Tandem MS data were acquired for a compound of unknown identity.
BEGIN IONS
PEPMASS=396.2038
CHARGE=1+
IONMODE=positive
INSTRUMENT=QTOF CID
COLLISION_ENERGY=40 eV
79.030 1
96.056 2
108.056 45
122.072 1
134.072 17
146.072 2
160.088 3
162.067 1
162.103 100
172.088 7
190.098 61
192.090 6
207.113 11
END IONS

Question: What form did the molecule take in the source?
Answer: [M+H]+
Question: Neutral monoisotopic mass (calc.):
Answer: 395.1957
Question: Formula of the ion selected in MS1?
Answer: C21H26N5O3+
Question: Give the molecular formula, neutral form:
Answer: C21H25N5O3
Question: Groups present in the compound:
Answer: amide; lactam; methoxy; aniline nitrogen; benzene ring; piperidine; pyrimidine
Question: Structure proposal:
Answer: COc1ccc(NC(=O)C2CCN(c3ncccn3)CC2)cc1N1CCCC1=O
